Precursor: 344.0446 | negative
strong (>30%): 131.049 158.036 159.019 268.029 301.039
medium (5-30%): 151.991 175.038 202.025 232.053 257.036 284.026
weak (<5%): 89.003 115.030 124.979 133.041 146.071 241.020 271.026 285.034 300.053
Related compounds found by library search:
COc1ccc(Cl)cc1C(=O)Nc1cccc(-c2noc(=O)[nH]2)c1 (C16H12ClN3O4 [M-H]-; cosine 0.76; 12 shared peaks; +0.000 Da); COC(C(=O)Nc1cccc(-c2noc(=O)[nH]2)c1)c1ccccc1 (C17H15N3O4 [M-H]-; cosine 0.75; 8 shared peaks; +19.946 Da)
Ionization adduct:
[M-H]-
Exact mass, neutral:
345.0516
Empirical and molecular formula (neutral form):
C16H12ClN3O4
Report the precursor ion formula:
C16H11ClN3O4-
Name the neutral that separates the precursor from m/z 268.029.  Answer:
C2H4O3
Structural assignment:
COc1cc(Cl)ccc1C(=O)Nc1cccc(-c2noc(=O)[nH]2)c1
Which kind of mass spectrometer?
Bruker timsTOF Pro 2
Collision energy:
40 eV
Collision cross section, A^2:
186.2
